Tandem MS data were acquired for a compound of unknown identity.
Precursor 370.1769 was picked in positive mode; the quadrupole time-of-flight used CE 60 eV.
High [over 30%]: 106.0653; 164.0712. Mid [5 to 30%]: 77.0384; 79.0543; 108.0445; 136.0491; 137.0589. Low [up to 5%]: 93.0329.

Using [M+H]+, the arithmetic 370.1769 - 1.0073 gives 369.1696 Da for M.
The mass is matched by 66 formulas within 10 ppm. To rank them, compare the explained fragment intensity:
C13H23N9O2S +0.2 ppm, 100%
C17H24FN3O5 -1.0 ppm, 100%
C20H23N3O4 +2.1 ppm, 100%
C15H24ClN7O2 +4.4 ppm, 100%
Tie-break: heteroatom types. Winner C20H23N3O4 (+2.1 ppm, RDBE 11); runner-up C13H23N9O2S needs more element kinds.
Candidate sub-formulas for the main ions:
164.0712 C9H10NO2+, loss of C11H14N2O2
137.0589 C8H9O2+, loss of C12H15N3O2
136.0491 C6H6N3O+, loss of C14H18O3
108.0445 C6H6NO+, loss of C14H18N2O3
106.0653 C7H8N+, loss of C13H16N2O4
79.0543 C6H7+, loss of C14H17N3O4
77.0384 C6H5+, loss of C14H19N3O4; phenyl
Proposed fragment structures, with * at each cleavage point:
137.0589 *c1ccc2c(c1)OCCO2
79.0543 *c1ccccc1
77.0384 *c1ccccc1
Formula C20H23N3O4 - structure c1ccc(NC(=O)CN(CC)CC(=O)Nc2ccc3c(c2)OCCO3)cc1.
